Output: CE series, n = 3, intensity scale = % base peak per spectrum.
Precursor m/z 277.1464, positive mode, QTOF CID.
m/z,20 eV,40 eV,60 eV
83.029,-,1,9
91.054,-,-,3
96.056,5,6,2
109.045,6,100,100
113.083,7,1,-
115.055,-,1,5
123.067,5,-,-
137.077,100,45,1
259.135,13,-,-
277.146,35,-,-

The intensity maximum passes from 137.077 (C9H10F+) at low energy to 109.045 (C7H6F+) at high energy.
{"adduct": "[M+H]+", "formula": "C14H17FN4O", "smiles": "Cc1nc(CNC(=O)C(C)(C)c2ccccc2F)n[nH]1"}
